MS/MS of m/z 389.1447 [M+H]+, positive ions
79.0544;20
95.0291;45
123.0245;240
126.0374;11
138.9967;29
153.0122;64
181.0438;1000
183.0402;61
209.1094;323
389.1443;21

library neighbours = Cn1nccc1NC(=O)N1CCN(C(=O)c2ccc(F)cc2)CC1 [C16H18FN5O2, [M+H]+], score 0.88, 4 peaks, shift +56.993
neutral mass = 388.1369
formula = C19H21FN4O2S
fragments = 209.1094 C11H14FN2O+; 153.0122 C6H5N2OS+; 123.0245 C7H4FO+
rdbe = 11
smiles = O=C(Nc1nc2c(s1)CCCC2)N1CCN(C(=O)c2ccc(F)cc2)CC1
instrument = Bruker timsTOF Pro 2
collision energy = stepped 20/40/60 eV
ccs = 192.6
